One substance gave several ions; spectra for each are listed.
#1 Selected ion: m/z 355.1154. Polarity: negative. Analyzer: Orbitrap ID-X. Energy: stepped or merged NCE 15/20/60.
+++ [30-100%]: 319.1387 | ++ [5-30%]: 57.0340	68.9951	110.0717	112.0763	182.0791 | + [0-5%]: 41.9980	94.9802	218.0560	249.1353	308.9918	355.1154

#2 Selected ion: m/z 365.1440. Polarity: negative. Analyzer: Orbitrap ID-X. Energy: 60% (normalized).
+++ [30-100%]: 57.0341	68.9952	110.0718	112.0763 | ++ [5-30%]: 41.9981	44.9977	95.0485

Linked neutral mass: 320.1460 from 355.1154 as [M+Cl]-, 320.1458 from 365.1440 as [M+HCOO]-
Question: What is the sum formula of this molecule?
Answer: C13H19F3N4O2
Question: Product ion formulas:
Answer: from the [M+Cl]- precursor, 319.1387 C13H18F3N4O2-; 112.0763 C6H10NO-; 110.0717 C5H8N3-; 68.9951 CF3-; 57.0340 C3H5O-
Question: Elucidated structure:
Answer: Cc1cc(NC(=O)N2CCCC(O)(C(F)(F)F)CC2)n(C)n1
